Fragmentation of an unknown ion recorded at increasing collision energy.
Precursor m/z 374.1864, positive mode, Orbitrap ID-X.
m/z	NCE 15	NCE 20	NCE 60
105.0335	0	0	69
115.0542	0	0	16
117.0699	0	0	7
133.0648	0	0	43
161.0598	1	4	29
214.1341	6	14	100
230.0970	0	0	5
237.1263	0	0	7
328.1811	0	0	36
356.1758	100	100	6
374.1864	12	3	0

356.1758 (C23H22N3O+) dominates at low energy and 214.1341 (C13H16N3+) at high energy.
ADDUCT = [M+H]+
FRAGMENTS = 356.1758 C23H22N3O+; 328.1811 C22H22N3+; 214.1341 C13H16N3+; 161.0598 C10H9O2+; 133.0648 C9H9O+; 115.0542 C9H7+; 105.0335 C7H5O+
FORMULA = C23H23N3O2
SMILES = O=C(CCC(=O)c1ccccc1)Nc1ccccc1-c1cn2c(n1)CCCC2
